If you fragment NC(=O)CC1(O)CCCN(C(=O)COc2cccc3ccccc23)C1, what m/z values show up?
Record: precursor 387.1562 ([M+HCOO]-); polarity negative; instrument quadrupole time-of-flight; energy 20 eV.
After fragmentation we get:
143.0505: 65 <C10H7O->
282.1137: 100 <C17H16NO3->
341.1513: 39 <C19H21N2O4->
CCS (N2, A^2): 192.8
